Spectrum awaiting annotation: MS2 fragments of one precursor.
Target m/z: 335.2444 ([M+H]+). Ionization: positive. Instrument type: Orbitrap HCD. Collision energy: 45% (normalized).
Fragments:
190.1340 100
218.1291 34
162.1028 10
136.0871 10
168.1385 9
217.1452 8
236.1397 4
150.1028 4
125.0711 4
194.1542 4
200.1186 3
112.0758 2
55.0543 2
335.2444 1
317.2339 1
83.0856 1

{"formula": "C18H30N4O2", "smiles": "CCC(C)C(CO)NC(=O)C1CCCN(c2nc(C)cc(C)n2)C1"}
